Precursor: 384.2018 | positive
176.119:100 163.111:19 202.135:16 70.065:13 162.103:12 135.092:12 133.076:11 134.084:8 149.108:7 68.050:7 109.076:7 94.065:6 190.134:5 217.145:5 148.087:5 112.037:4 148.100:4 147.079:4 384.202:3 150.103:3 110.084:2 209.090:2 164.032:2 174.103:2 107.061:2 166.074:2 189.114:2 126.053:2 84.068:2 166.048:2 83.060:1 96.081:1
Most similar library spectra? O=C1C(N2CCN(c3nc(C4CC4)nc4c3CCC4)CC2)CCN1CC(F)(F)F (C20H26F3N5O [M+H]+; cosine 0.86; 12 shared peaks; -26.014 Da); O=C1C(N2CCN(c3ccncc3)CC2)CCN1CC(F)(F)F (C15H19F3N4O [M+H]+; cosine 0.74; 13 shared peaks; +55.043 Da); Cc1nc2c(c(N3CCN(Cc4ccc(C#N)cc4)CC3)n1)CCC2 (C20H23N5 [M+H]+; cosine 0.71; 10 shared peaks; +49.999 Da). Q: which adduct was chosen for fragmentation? [M+H]+. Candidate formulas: C14H30ClN5O5 (+2.5 ppm), C20H25N5O3 (-3.2 ppm), C18H24F3N5O (+3.2 ppm), C17H35Cl2N3S (+4.3 ppm); 28 CHNOPSFCl formulas within 5 ppm. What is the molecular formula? C18H24F3N5O. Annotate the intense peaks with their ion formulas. 176.119 C10H14N3+, 162.103 C9H12N3+, 135.092 C8H11N2+, 133.076 C8H9N2+, 70.065 C4H8N+. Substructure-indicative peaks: 70.065 = pyrrolinium (proline/pyrrolidine immonium). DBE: 8. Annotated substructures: lactam; tertiary amine; piperazine; pyrimidine; trifluoromethyl. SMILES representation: Cc1cc(N2CCN(C3CCN(CC(F)(F)F)C3=O)CC2)nc(C2CC2)n1. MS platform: Orbitrap ID-X. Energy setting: 60% (normalized).
